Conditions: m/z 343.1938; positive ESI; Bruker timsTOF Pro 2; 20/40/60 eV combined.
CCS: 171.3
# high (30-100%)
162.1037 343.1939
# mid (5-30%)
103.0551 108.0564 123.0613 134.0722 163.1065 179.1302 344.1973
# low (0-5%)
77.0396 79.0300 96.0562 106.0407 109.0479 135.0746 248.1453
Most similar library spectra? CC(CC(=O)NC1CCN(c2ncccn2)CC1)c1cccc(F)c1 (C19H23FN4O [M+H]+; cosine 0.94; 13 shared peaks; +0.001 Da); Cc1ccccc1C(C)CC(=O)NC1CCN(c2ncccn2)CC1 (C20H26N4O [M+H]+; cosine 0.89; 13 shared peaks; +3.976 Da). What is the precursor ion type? [M+H]+. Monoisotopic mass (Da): 342.1856. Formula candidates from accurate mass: C19H23FN4O (+2.7 ppm), C14H23F5N4 (+6.5 ppm), C14H30O9 (-7.2 ppm); 41 CHNOPSFCl formulas within 10 ppm. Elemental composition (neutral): C19H23FN4O. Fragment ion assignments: 123.0613 C8H8F+. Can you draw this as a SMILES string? c1(F)cccc(C(C)CC(=O)NC2CCCN(c3ncccn3)C2)c1. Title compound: 3-(3-fluorophenyl)-N-[1-(pyrimidin-2-yl)piperidin-3-yl]butanamide.
